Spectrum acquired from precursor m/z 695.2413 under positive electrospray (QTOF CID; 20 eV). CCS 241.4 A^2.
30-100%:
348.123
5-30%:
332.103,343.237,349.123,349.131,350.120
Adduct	[2M+H]+
Formula	C14H17N7O2S
